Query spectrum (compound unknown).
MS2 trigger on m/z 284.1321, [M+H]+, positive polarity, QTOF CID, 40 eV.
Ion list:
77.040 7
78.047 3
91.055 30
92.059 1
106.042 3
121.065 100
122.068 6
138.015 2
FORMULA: C14H21NO3S
SMILES: CCCNC(=O)C(C)S(=O)Cc1cccc(OC)c1
